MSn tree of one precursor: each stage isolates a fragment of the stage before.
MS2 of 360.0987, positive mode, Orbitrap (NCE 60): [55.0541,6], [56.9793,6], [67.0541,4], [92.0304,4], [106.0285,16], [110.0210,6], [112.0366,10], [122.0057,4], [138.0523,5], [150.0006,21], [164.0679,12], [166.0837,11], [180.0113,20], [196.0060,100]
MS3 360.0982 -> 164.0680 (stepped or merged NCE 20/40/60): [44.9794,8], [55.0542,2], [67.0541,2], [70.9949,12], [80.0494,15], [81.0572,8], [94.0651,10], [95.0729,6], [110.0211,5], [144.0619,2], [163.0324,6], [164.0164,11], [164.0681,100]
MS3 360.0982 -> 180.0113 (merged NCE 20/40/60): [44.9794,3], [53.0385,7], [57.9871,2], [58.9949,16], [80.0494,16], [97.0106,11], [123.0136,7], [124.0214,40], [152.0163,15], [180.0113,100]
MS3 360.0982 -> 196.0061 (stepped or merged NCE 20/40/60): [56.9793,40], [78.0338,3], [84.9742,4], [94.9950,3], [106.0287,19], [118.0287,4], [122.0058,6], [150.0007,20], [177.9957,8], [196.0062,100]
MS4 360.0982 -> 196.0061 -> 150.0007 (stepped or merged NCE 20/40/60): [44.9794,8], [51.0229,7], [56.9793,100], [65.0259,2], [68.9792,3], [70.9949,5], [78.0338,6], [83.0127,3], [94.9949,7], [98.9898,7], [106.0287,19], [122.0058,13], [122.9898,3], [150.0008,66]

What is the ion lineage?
C15H17F3N3O2S+ -(C8H8N2O2S)-> C7H9F3N+
C15H17F3N3O2S+ -(C7H11F3N2)-> C8H6NO2S+
- What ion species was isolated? [M+H]+
- Suggest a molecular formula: C15H16F3N3O2S
- Give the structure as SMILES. O=C(NCC1CCN(CC(F)(F)F)C1)c1csc(-c2ccoc2)n1
